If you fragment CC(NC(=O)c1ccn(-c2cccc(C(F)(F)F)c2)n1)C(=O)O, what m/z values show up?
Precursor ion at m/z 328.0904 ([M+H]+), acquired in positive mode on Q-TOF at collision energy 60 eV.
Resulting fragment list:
239.043  59 = C11H6F3N2O+
191.042  100 = C10H5F2N2+
184.037  16
164.031  22
145.027  43 = C7H4F3+
144.025  9
142.053  77 = C9H6N2+
115.042  14
